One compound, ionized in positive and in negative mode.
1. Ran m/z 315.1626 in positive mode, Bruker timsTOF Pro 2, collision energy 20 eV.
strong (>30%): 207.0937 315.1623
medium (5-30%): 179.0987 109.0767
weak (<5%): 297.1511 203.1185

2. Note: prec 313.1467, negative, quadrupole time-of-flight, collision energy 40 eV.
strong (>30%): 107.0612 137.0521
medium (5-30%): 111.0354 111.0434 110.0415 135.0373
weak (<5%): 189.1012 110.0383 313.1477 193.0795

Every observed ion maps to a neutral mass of 314.1553 from 315.1626 as [M+H]+; 314.1540 from 313.1467 as [M-H]-.
Elemental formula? C17H19FN4O. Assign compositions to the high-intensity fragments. from the [M+H]+ precursor, 207.0937 C11H12FN2O+; 179.0987 C10H12FN2+. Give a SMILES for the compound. N(C(=O)C1CCCN(c2ccc(F)cn2)C1)c1ccc(C)cn1. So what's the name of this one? 1-(5-fluoropyridin-2-yl)-N-(5-methylpyridin-2-yl)piperidine-3-carboxamide.
